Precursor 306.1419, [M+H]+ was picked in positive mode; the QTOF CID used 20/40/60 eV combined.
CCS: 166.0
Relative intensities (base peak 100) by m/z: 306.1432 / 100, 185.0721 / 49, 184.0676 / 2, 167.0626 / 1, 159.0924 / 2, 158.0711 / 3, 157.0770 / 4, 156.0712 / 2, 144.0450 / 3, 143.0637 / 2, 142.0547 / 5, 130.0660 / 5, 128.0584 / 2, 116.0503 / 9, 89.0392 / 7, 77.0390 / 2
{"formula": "C16H17F2N3O", "fragments": "185.0721 C11H9N2O+, 130.0660 C6H9FNO+, 116.0503 C5H7FNO+", "rdbe": "9", "smiles": "Cc1cc(C(=O)N(CC(F)F)C2CC2)nn1-c1ccccc1"}
